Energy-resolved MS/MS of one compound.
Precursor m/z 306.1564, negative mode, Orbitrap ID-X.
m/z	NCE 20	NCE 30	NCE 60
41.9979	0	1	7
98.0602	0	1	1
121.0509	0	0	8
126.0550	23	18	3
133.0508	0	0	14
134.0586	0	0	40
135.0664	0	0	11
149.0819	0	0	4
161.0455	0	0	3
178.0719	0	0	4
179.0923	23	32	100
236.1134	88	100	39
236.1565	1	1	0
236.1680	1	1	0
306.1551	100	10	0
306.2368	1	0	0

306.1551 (C14H20N5O3-) dominates at low energy and 179.0923 (C8H11N4O-) at high energy.
ADDUCT	[M-H]-
FRAGMENTS	236.1134 C10H14N5O2-, 179.0923 C8H11N4O-, 135.0664 C6H7N4-, 133.0508 C6H5N4-, 126.0550 C6H8NO2-
FORMULA	C14H21N5O3
SMILES	CCCC(=O)NCC(=O)Nc1cnc(N2CCOCC2)nc1
